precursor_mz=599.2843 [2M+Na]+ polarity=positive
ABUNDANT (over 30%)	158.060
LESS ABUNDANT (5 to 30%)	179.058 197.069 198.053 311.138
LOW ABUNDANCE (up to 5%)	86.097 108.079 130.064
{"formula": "C16H20N2O3", "fragments": "197.069 C10H10N2NaO+; 179.058 C10H8N2Na+; 158.060 C10H8NO+", "groups": "carboxylic acid, amide, benzene ring, indole", "smiles": "CCCC(C)(NC(=O)c1cn(C)c2ccccc12)C(=O)O", "instrument": "Bruker timsTOF Pro 2", "collision_energy": "60 eV", "ccs": "297.7"}
